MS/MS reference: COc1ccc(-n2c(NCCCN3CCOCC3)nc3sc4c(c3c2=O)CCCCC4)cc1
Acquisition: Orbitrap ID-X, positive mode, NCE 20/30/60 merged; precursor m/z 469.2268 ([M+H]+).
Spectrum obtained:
>30%:
382.158 [C21H24N3O2S+]
5-30%:
469.227 [C25H33N4O3S+] 354.127 [C19H20N3O2S+] 325.101 [C18H17N2O2S+] 162.055
<5%:
161.071 206.064 367.135 298.065 [C15H12N3O2S+] 128.107 [C7H14NO+] 192.048 274.101 [C14H16N3OS+] 100.076 [C5H10NO+]
